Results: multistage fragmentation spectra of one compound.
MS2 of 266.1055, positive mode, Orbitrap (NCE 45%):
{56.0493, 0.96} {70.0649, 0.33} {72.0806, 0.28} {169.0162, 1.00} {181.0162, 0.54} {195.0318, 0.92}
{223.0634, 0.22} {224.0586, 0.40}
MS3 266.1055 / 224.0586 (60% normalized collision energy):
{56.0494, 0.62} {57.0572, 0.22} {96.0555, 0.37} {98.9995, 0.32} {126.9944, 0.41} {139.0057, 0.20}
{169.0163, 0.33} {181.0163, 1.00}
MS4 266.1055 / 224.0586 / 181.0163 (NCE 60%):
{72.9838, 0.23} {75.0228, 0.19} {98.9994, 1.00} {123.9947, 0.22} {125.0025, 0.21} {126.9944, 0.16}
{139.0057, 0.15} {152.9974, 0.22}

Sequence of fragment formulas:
C13H17ClN3O+, minus C3H6 gives C10H11ClN3O+, minus C2H5N gives C8H6ClN2O+
ADDUCT: [M+H]+
FORMULA: C13H16ClN3O
SMILES: CC1CCN(c2nc3cc(Cl)ccc3o2)CCN1
